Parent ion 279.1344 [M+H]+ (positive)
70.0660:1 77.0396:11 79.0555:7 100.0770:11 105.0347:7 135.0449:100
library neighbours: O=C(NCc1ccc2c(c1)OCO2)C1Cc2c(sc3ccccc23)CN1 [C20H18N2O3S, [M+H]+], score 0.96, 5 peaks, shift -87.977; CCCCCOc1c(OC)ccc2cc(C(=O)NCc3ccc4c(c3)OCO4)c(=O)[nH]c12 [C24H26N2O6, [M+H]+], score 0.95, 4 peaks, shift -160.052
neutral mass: 278.1267
candidate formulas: C14H18N2O4 (+1.7 ppm), C15H14N6 (-3.1 ppm), C13H23ClO4 (-4.9 ppm); 19 CHNOPSFCl formulas within 10 ppm
formula: C14H18N2O4
precursor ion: C14H19N2O4+
fragments: 135.0449 C8H7O2+, 100.0770 C5H10NO+, 77.0396 C6H5+
diagnostic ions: 100.0770 = methylene-morpholinium, 77.0396 = phenyl
rdbe: 7
smiles: CN1CCOC(C(=O)NCc2cccc3c2OCO3)C1
instrument: Bruker timsTOF Pro 2
collision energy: 40 eV
ccs: 170.4
